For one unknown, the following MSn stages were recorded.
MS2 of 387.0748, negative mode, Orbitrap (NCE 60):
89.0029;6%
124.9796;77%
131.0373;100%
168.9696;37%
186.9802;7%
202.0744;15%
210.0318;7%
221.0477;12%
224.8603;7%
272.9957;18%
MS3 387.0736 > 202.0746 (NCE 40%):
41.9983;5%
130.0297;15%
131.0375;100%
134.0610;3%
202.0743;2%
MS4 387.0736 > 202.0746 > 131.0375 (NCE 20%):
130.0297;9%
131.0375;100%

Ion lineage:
C19H16ClN2O5- -(C8H6ClO3)-> C11H10N2O2-
Adduct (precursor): [M-H]-. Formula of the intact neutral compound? C19H17ClN2O5. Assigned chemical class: Phenols / Benzenediols. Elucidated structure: Oc1cc(O)c(-c2onc(C(=O)NCC)c2-c2ccc(OC)cc2)cc1Cl.
